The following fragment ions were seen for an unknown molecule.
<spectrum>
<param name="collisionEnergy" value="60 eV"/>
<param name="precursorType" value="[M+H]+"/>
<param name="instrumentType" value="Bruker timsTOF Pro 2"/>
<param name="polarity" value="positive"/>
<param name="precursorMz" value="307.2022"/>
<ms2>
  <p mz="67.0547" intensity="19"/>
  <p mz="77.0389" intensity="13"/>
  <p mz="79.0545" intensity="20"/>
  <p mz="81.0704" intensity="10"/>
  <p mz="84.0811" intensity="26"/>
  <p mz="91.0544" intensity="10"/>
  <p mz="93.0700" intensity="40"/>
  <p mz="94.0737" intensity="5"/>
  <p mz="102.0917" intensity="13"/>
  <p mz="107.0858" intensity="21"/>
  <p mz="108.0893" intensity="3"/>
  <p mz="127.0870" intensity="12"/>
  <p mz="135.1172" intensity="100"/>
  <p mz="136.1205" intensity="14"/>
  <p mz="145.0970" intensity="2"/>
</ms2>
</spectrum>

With [M+H]+ as the ion type, we get M = 307.2022 - 1.0073 = 306.1949.
15 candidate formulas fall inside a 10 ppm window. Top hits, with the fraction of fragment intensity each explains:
C10H26N8OS -0.3 ppm, 85%
C17H26N2O3 +1.9 ppm, 92%
C11H27N6O2P +5.3 ppm, 85%
C10H23FN8O2 +6.9 ppm, 85%
Fragments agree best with C17H26N2O3, which has 6 rings plus double bonds and a +1.9 ppm error.
Which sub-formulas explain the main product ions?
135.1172 C10H15+, loss of C7H12N2O3
107.0858 C8H11+, loss of C9H16N2O3
93.0700 C7H9+, loss of C10H18N2O3
84.0811 C5H10N+, loss of C12H17NO3
79.0545 C6H7+, loss of C11H20N2O3
Compound: NC(=O)N1CCCC1COC(=O)C1C2CC3CC(C2)CC1C3; Formula: C17H26N2O3
